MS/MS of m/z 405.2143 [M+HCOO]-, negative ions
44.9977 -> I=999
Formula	C19H28N4O3
Precursor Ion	C20H29N4O5-
Smiles	COc1ccnc(N2CCN(C(=O)C3CC(=O)N(CC(C)C)C3)CC2)c1
Instrument	Orbitrap ID-X
Collision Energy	stepped or merged NCE 20/60
